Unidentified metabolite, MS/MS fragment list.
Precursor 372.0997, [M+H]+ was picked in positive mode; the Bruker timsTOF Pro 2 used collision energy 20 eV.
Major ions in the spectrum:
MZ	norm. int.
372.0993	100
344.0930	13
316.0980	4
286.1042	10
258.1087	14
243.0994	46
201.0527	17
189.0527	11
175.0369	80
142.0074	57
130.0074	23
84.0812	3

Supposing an [M+H]+ ion, M works out to 372.0997 - 1.0073 = 371.0924 Da.
formula_candidates=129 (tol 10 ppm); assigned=C16H16F3N3O2S; error=+2.4 ppm; rdbe=9
MS2 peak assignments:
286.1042 C14H15F3NO2+, loss of C2H2N2S
243.0994 C13H14F3O+, loss of C3H3N3OS
201.0527 C10H8F3O+, loss of C6H9N3OS
189.0527 C9H8F3O+, loss of C7H9N3OS
175.0369 C8H6F3O+, loss of C8H11N3OS
142.0074 C4H4N3OS+, loss of C12H13F3O
130.0074 C3H4N3OS+, loss of C13H13F3O
Here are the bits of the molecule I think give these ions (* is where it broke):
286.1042 *C(=O)N1CCCC1(C)Cc1ccc(OC(F)(F)F)cc1
243.0994 *CCCC(*)(C)Cc1ccc(OC(F)(F)F)cc1
201.0527 *C(*)(C)Cc1ccc(OC(F)(F)F)cc1
175.0369 *Cc1ccc(OC(F)(F)F)cc1
Compound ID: 4-(2-methyl-2-{[4-(trifluoromethoxy)phenyl]methyl}pyrrolidine-1-carbonyl)-1,2,3-thiadiazole; molecular formula C16H16F3N3O2S; SMILES CC1(Cc2ccc(OC(F)(F)F)cc2)CCCN1C(=O)c1csnn1
